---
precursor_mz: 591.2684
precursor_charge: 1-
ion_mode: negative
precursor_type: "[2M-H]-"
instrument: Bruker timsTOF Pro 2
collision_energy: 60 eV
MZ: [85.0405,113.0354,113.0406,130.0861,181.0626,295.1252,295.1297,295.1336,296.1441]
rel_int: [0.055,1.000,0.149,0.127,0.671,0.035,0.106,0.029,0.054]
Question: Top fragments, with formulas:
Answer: 295.1297 C14H19N2O5-; 181.0626 C8H9N2O3-; 130.0861 C6H12NO2-; 113.0354 C4H5N2O2-; 85.0405 C3H5N2O-
Question: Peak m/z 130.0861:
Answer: C6H12NO2-
Question: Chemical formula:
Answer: C14H20N2O5
Question: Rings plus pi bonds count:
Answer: 6
Question: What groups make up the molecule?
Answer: carboxylic acid; amide; furan
Question: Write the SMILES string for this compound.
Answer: CCCC(CNC(=O)C(C)NC(=O)c1ccco1)C(=O)O
